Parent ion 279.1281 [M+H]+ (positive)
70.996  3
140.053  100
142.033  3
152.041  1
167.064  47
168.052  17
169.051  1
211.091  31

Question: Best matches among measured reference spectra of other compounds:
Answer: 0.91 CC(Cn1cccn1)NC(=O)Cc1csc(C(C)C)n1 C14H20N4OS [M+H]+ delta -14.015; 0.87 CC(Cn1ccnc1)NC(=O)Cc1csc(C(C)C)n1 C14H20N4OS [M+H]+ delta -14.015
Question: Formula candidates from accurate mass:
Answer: C13H18N4OS (+2.5 ppm), C11H20FN2O3P (+4.6 ppm), C9H18N4O6 (-6.5 ppm); 21 CHNOPSFCl formulas within 10 ppm
Question: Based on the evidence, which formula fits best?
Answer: C13H18N4OS
Question: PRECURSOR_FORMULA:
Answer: C13H19N4OS+
Question: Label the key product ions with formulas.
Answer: 211.091 C10H15N2OS+; 167.064 C8H11N2S+; 140.053 C7H10NS+
Question: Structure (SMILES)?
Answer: CC(C)c1nc(CC(=O)NCCn2ccnc2)cs1
Question: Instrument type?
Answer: Bruker timsTOF Pro 2
Question: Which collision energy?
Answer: 40 eV
Question: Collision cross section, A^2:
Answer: 163.9
